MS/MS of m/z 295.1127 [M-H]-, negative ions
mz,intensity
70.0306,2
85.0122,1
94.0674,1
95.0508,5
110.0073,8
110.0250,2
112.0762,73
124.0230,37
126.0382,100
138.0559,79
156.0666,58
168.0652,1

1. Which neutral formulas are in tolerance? C14H20N2O3S (+1.7 ppm), C9H21ClN6OS (+4.6 ppm), C11H18F2N2O5 (+5.4 ppm); 34 CHNOPSFCl formulas within 10 ppm
2. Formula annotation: C14H20N2O3S
3. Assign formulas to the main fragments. 156.0666 C7H10NO3-, 138.0559 C7H8NO2-, 126.0382 C6H8NS-, 124.0230 C6H6NS-, 112.0762 C6H10NO-
4. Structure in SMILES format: CCc1cnc(CCNC(=O)C2CCC(C(=O)O)C2)s1
5. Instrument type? Bruker timsTOF Pro 2
6. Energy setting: 40 eV
7. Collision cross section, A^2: 169.8
